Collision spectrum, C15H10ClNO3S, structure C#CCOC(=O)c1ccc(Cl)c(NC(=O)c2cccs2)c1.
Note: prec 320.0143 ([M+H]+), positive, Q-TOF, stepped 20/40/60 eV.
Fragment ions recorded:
110.9907: 100 [C5H3OS+] / 263.9885: 45 [C12H7ClNO2S+] / 228.0119: 34 [C12H6NO2S+] / 200.0169: 22 [C11H6NOS+] / 170.0010: 8 [C7H5ClNO2+] / 91.0184: 7 / 123.0274: 7 / 82.9953: 7 [C4H3S+] / 172.0221: 6 [C10H6NS+] / 197.9957: 6 [C8H5ClNO3+] / 246.0212: 5 [C12H8NO3S+] / 99.0000: 4 / 320.0138: 4 [C15H11ClNO3S+] / 149.0064: 4 / 79.0546: 3 / 77.0391: 2 [C6H5+]
CCS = 173.9
